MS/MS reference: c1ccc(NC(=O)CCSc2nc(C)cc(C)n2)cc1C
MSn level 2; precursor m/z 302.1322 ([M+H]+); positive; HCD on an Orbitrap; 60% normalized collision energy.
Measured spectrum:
55.018 / 97 C3H3O+;
82.065 / 192;
108.080 / 252 C7H10N+;
120.080 / 119 C8H10N+;
124.021 / 58 C6H6NS+;
125.071 / 116;
141.048 / 1000 C6H9N2S+;
162.091 / 105 C10H12NO+
